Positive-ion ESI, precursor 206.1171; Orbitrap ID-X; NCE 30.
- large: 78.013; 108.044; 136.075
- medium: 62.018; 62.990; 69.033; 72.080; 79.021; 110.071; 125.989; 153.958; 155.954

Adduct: [M+H-H2O]+
Formula: C12H17NO3
Smiles: CCOc1ccc(NC(=O)CC(C)O)cc1
Name: Bucetin
